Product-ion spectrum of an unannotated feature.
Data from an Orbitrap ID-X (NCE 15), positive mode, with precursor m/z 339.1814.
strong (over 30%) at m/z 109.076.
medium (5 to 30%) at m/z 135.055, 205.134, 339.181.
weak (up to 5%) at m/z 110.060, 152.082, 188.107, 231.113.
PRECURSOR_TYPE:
[M+H]+
Elemental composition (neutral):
C19H22N4O2
2D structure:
Cc1ccc(N2CC(NC(=O)NCc3ccccn3)CC2=O)cc1C
